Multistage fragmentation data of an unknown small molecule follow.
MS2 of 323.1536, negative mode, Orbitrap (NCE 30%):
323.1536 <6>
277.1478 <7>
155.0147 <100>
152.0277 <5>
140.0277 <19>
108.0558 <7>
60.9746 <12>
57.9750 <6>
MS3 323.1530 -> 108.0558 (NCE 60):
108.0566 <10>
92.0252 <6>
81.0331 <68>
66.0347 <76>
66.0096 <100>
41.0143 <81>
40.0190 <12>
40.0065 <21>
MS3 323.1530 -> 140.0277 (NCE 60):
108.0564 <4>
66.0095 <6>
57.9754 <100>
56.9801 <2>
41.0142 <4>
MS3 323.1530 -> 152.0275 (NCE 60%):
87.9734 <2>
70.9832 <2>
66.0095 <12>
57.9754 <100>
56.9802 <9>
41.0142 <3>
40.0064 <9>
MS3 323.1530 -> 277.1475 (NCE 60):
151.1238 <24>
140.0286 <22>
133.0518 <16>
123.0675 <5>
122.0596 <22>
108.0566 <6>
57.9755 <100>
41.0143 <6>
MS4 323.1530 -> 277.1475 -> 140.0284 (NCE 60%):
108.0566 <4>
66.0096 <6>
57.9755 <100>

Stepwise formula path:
C15H23N4O2S- -(C10H17NO2S)-> C5H6N3-
C15H23N4O2S- -(C10H17NO2)-> C5H6N3S-
C15H23N4O2S- -(CH2O2)-> C14H21N4S- -(C9H15N)-> C5H6N3S-
{"adduct": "[M-H]-", "formula": "C15H24N4O2S", "smiles": "CC1CCCC(NC(=O)C[S+]([O-])c2n[nH]c(C3CC3)n2)C1C"}
